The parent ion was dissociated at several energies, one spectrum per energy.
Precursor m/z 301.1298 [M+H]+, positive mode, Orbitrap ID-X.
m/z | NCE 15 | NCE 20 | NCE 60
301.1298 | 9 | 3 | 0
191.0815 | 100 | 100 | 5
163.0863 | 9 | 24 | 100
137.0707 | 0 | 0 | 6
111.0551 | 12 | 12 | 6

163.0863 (C9H11N2O+) becomes the base peak at high energy, while 191.0815 (C10H11N2O2+) holds that role at low energy.
FRAGMENTS	191.0815 C10H11N2O2+; 163.0863 C9H11N2O+; 111.0551 C5H7N2O+
FORMULA	C15H16N4O3
SMILES	CC(C(=O)Nc1ncccc1O)n1nc2c(cc1=O)CCC2
